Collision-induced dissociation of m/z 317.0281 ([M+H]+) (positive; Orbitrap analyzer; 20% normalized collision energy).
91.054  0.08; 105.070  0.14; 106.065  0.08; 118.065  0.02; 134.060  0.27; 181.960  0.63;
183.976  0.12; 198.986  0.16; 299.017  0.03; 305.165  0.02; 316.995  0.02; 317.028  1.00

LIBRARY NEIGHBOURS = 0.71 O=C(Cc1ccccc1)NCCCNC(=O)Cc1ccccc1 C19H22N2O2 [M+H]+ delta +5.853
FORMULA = C15H13BrN2O
FRAGMENTS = 198.986 C7H8BrN2+; 183.976 C7H7BrN+; 181.960 C7H5BrN+; 134.060 C8H8NO+; 106.065 C7H8N+; 91.054 C7H7+
DIAGNOSTIC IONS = 91.054 = benzyl/tropylium
NAME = N'-(4-bromobenzylidene)-2-phenylacetohydrazide
SMILES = C(C(=O)NN=Cc1ccc(Br)cc1)c1ccccc1
